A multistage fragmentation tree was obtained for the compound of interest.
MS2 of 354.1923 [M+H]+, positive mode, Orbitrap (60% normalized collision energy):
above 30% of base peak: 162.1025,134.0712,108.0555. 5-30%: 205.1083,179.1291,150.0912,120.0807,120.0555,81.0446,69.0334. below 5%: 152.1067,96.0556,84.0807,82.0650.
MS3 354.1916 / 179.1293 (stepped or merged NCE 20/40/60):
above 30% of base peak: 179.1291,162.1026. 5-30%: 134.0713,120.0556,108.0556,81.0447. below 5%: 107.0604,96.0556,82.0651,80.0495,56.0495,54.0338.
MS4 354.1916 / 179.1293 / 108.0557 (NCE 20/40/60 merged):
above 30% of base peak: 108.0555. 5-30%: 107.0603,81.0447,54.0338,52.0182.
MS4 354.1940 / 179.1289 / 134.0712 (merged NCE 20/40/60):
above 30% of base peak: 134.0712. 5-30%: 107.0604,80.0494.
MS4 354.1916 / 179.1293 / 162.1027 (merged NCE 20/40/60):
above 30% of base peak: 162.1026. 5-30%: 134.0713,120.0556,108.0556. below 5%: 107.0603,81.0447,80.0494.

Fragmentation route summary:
C19H24N5O2+, minus C10H9NO2 gives C9H15N4+, minus C4H9N gives C5H6N3+
C19H24N5O2+, minus C10H9NO2 gives C9H15N4+, minus C2H7N gives C7H8N3+
C19H24N5O2+, minus C10H9NO2 gives C9H15N4+, minus H3N gives C9H12N3+
Question: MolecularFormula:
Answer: C19H23N5O2
Question: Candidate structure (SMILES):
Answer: O=C(NC1CCCN(c2cccnn2)C1)C1CCOC1c1cccnc1
